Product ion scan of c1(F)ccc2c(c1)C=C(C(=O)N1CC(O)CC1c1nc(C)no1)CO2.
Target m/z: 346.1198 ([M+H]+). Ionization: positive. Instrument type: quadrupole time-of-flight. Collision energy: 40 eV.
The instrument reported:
small (0-5%): 70.0654 [C4H8N+],101.0385 [C8H5+],125.0348 [C5H5N2O2+],147.0813. large (30-100%): 133.0455 [C9H6F+],149.0405 [C9H6FO+],177.0356 [C10H6FO2+].
